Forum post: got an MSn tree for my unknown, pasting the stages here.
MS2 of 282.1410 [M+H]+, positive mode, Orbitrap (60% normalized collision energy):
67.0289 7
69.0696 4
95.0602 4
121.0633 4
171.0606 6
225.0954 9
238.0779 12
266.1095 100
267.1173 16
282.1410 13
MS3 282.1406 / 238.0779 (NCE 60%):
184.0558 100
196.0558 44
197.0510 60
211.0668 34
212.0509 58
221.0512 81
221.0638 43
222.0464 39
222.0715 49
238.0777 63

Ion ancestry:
C17H17FN3+, minus C3H8 gives C14H9FN3+
Empirical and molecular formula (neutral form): C17H16FN3
What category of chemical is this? Benzenoids > Naphthalenes
Q: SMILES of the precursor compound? CC(C)c1cc(-c2ccc(F)c3ccccc23)nc(N)n1
